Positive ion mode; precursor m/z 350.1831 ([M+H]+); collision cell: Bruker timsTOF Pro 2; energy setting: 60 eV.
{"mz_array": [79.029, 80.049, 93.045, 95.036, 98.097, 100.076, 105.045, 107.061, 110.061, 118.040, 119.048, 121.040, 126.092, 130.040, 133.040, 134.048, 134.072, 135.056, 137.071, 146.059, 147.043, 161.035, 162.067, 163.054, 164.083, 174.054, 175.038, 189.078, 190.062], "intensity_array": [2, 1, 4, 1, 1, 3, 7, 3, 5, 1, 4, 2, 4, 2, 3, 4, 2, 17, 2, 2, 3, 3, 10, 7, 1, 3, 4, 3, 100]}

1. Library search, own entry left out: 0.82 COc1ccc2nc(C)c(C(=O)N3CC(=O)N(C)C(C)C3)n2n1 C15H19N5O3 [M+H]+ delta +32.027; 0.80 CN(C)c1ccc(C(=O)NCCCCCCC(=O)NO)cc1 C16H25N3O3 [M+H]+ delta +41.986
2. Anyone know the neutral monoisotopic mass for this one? 349.1750
3. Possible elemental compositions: C16H23N5O4 (+2.3 ppm), C14H28N3O5P (-2.4 ppm), C15H28ClN3O4 (-2.9 ppm), C16H31NO3S2 (+3.7 ppm); 34 CHNOPSFCl formulas within 10 ppm
4. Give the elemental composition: C16H23N5O4
5. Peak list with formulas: 190.062 C9H8N3O2+; 162.067 C8H8N3O+; 161.035 C8H5N2O2+; 126.092 C7H12NO+; 110.061 C6H8NO+
6. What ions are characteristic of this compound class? 100.076 = methylene-morpholinium
7. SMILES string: c1cc(OC)nn2c(C(=O)NCC(O)CN3CCOCC3)c(C)nc12
8. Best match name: N-[2-hydroxy-3-(morpholin-4-yl)propyl]-6-methoxy-2-methylimidazo[1,2-b]pyridazine-3-carboxamide
